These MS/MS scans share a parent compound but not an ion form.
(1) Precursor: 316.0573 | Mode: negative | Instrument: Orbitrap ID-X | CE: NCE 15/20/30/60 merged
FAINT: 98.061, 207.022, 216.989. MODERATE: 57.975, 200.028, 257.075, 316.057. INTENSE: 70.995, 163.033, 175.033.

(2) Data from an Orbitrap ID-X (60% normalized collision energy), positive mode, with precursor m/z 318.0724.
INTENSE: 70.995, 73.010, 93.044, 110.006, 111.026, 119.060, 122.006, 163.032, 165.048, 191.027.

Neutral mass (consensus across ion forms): 317.0646 from 316.0573 as [M-H]-, 317.0651 from 318.0724 as [M+H]+
1. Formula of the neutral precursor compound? C15H15N3OS2
2. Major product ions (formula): from the [M-H]- precursor, 216.989 C10H5N2S2-; 200.028 C10H6N3S-; 175.033 C9H7N2S-; 163.033 C8H7N2S-
3. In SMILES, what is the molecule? c1(C(=O)NCCc2ccsc2)sc(-n2cccc2)nc1C
